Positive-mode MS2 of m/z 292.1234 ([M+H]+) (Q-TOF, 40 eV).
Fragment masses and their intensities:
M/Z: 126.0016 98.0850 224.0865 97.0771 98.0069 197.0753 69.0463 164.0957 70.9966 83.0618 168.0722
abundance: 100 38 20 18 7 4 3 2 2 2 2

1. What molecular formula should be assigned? C13H17N5OS
2. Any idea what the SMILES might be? Cc1ncsc1C(=O)N1CCN(C)C(c2ncc[nH]2)C1
